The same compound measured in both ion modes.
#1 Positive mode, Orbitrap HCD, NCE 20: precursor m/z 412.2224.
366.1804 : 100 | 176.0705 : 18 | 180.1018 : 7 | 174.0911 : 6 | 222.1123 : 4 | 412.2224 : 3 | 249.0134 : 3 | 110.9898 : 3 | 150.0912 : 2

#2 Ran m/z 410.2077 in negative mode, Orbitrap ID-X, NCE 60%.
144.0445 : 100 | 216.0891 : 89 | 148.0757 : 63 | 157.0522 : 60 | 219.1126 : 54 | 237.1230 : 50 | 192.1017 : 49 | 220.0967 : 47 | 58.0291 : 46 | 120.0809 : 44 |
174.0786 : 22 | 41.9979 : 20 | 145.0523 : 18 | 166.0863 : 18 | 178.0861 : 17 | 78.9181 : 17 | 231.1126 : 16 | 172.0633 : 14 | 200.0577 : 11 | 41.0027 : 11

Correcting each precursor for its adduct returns 411.2151 from 412.2224 as [M+H]+, 411.2150 from 410.2077 as [M-H]-.
Determine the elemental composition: C23H29N3O4
Label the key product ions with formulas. from the [M+H]+ precursor, 366.1804 C21H24N3O3+; 222.1123 C12H16NO3+; 180.1018 C10H14NO2+; 176.0705 C10H10NO2+; 174.0911 C11H12NO+
Proposed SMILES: CCOC(=O)c1c(C)[nH]c(CCC(=O)NCCc2c[nH]c3ccc(OC)cc23)c1C
Can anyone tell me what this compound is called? ETHYL 5-(2-{[2-(5-METHOXY-1H-INDOL-3-YL)ETHYL]CARBAMOYL}ETHYL)-2,4-DIMETHYL-1H-PYRROLE-3-CARBOXYLATE
